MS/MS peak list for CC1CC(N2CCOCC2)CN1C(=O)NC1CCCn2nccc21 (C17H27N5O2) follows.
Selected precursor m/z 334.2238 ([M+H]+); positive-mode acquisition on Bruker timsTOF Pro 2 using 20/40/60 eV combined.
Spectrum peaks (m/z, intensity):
+++, >30%: [121.0768 [C7H9N2+], 155.0822 [C7H11N2O2+], 214.1558 [C10H20N3O2+]]
++, 5-30%: [94.0657 [C6H8N+], 129.1030 [C6H13N2O+], 164.0827 [C8H10N3O+], 197.1295 [C10H17N2O2+], 334.2243 [C17H28N5O2+]]
+, <5%: [81.0458 [C4H5N2+], 84.0818 [C5H10N+], 112.0765 [C6H10NO+], 171.1500 [C9H19N2O+], 172.1088 [C7H14N3O2+]]
